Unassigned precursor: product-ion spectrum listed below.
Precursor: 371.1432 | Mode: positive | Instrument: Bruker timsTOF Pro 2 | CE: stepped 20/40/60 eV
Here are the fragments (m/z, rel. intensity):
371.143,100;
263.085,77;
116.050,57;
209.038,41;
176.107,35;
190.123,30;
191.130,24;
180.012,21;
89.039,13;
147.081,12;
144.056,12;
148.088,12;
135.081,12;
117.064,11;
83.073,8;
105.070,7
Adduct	[M+H]+
Formula	C20H22N2O3S
Smiles	COc1cccc(C2CCN(S(=O)(=O)c3ccc(C#N)c(C)c3)CC2)c1
